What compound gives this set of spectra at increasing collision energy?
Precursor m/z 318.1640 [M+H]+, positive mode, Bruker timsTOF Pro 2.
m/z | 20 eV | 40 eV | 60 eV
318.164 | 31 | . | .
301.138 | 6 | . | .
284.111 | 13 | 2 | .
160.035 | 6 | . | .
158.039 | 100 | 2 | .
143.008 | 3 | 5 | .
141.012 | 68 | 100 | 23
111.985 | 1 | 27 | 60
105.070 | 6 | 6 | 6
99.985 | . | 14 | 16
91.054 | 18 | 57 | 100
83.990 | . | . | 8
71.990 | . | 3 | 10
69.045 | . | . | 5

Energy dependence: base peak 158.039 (C5H8N3OS+) at low CE -> 91.054 (C7H7+) at high CE.
fragments	284.111 C17H18NOS+, 158.039 C5H8N3OS+, 141.012 C5H5N2OS+, 111.985 C4H2NOS+, 91.054 C7H7+
formula	C17H23N3OS
smiles	CCCC(CCc1ccccc1)NC(=O)c1csc(CN)n1
